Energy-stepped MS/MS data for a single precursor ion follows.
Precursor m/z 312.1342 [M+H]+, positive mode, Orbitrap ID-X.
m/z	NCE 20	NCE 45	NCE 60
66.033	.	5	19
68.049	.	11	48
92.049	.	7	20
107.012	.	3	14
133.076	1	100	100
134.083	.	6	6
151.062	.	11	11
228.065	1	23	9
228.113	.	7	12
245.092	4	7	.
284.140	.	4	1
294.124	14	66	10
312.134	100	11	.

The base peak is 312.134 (C17H18N3O3+) when the collision energy is low and 133.076 (C8H9N2+) when it is high.
Q: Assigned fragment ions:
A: 294.124 C17H16N3O2+; 228.113 C13H14N3O+; 151.062 C8H9NO2+; 133.076 C8H9N2+; 107.012 C6H3O2+; 92.049 C6H6N+
Q: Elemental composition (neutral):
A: C17H17N3O3
Q: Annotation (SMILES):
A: Cc1cc(C(=O)Nc2ccc3c(c2)OCCO3)nc(C2CC2)n1
Q: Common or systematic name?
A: 2-Cyclopropyl-N-(2,3-dihydro-1,4-benzodioxin-6-yl)-6-methylpyrimidine-4-carboxamide
